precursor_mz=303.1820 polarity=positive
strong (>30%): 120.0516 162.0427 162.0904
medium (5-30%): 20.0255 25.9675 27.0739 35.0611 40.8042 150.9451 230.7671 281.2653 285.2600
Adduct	[M+H]+
Formula	C16H22N4O2
Precursor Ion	C16H23N4O2+
Groups	amide; urea
Smiles	Cc1cc(C(=O)N2CC(N3CCNC3=O)C2)c(C)n1C1CC1
Instrument	Bruker timsTOF Pro 2
Collision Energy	40 eV
Ccs	248.8
